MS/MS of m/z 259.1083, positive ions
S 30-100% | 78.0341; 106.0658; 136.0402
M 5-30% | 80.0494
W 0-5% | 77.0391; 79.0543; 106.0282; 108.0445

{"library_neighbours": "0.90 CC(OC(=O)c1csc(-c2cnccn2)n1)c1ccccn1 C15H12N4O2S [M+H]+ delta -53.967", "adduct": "[M+H]+", "neutral_mass": "258.1004", "candidate_formulas": "C6H16ClFN6O2 (+1.1 ppm), C11H15FN2O4 (-2.2 ppm), C14H14N2O3 (+2.3 ppm), C11H21ClF2S (-4.0 ppm); 25 CHNOPSFCl formulas within 10 ppm", "formula": "C14H14N2O3", "smiles": "COc1ncccc1C(=O)OC(C)c1ccccn1", "instrument": "Bruker timsTOF Pro 2", "collision_energy": "40 eV", "ccs": "153.9"}
